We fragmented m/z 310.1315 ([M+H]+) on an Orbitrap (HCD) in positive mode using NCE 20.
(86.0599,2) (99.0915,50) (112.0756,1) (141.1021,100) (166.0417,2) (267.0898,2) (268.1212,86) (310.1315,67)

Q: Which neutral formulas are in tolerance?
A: C15H20ClN3O2 (-0.6 ppm), C12H23NO6S (-1.2 ppm), C11H21FN3O4P (-3.7 ppm); 15 CHNOPSFCl formulas within 5 ppm
Q: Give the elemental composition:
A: C15H20ClN3O2
Q: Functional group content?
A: amide, tertiary amine, benzene ring, piperazine, aryl chloride
Q: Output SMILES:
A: CC(=O)N1CCN(CC(=O)Nc2cc(Cl)ccc2C)CC1
